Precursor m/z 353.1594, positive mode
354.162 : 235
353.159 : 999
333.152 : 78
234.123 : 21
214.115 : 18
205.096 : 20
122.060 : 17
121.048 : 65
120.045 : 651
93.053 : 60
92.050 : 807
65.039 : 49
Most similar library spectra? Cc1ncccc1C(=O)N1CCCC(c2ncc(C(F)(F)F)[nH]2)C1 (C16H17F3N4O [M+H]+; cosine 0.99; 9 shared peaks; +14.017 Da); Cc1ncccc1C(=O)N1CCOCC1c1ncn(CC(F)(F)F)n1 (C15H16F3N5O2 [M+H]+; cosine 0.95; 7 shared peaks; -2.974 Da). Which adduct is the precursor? [M+H]+. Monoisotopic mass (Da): 352.1511. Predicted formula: C17H19F3N4O. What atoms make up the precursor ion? C17H20F3N4O+. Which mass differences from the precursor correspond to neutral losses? FH (hydrogen fluoride) to 333.152. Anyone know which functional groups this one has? amide; pyridine; piperidine; imidazole; trifluoromethyl. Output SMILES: Cc1ncccc1C(=O)N1CCCC(c2nc(C(F)(F)F)cn2C)C1. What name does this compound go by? 2-methyl-3-{3-[1-methyl-4-(trifluoromethyl)-1H-imidazol-2-yl]piperidine-1-carbonyl}pyridine. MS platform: Bruker timsTOF Pro 2. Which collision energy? stepped 20/40/60 eV. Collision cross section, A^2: 173.7.
